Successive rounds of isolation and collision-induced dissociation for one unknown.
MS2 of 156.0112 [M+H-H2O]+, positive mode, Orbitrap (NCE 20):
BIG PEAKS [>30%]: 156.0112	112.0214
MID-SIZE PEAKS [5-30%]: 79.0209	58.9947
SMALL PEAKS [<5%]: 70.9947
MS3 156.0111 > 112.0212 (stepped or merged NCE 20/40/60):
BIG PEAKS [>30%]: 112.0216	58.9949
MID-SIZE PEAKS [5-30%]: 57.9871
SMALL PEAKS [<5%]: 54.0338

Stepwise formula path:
C6H6NO2S+ -(CO2)-> C5H6NS+
formula: C6H7NO3S
smiles: c1(C(C)O)ncc(C(=O)O)s1
